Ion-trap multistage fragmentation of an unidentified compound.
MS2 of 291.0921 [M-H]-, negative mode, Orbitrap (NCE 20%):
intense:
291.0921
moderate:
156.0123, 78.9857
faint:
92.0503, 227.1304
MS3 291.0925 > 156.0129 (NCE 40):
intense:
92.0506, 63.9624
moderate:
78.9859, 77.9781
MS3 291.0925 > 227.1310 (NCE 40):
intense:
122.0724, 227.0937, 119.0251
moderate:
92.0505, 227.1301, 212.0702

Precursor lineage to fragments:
C13H15N4O2S- -(C7H9N3)-> C6H6NO2S-
{"formula": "C13H16N4O2S", "smiles": "c1(NCc2ccc(S(C)(=O)=O)nc2)cc(CC)ncn1"}
